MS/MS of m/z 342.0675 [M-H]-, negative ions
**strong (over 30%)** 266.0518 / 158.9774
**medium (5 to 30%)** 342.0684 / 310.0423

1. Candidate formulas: C16H19Cl2NO3 (+1.7 ppm), C14H15ClFN3O4 (+3.7 ppm), C11H13N5O8 (-4.8 ppm), C10H13F4N5O2S (+6.3 ppm); 92 CHNOPSFCl formulas within 10 ppm
2. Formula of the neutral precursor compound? C16H19Cl2NO3
3. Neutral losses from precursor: CH4O (methanol) to 310.0423
4. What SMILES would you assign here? COC(=O)C1(NC(=O)Cc2ccc(Cl)c(Cl)c2)CCCCC1
5. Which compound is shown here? methyl 1-[2-(3,4-dichlorophenyl)acetamido]cyclohexane-1-carboxylate
6. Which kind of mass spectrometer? Bruker timsTOF Pro 2
7. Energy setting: 20 eV
8. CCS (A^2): 178.6
